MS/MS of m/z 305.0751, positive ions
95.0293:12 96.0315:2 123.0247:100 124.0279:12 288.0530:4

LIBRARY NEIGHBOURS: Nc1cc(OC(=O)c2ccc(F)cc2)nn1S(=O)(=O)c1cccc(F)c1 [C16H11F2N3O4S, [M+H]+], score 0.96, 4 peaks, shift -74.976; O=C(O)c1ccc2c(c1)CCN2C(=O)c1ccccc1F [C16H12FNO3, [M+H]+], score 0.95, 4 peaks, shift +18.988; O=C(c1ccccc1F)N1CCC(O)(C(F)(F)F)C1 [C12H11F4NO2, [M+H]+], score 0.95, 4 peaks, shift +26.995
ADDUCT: [M+H]+
NEUTRAL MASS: 304.0682
FORMULA: C15H13FN2O2S
PRECURSOR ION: C15H14FN2O2S+
GROUPS: amide; benzene ring; thiophene; aryl fluoride
NAME: 2-(2-fluorobenzamido)-4H,5H,6H-cyclopenta[b]thiophene-3-carboxamide
SMILES: NC(=O)c1c(NC(=O)c2ccccc2F)sc2c1CCC2
INSTRUMENT: Bruker timsTOF Pro 2
COLLISION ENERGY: 40 eV
CCS: 163.3
